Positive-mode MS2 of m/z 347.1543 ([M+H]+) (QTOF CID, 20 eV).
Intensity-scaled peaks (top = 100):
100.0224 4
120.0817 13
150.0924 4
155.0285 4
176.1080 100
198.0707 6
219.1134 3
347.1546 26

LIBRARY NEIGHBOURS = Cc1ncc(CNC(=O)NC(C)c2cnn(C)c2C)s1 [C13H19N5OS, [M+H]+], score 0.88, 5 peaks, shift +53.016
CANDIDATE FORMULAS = C17H22N4O2S (+2.0 ppm), C16H27ClN2O2S (-3.3 ppm), C11H22ClF3N6O (-7.4 ppm); 69 CHNOPSFCl formulas within 10 ppm
FORMULA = C17H22N4O2S
SMILES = CCC(=O)Nc1ccc(C(C)NC(=O)NCc2scnc2C)cc1
